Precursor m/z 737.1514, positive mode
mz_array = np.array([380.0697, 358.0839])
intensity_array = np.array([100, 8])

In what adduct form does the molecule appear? [2M+Na]+. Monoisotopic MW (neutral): 357.0795. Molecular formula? C14H16FN3O5S. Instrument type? Bruker timsTOF Pro 2. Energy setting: 20 eV. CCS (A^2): 255.2.
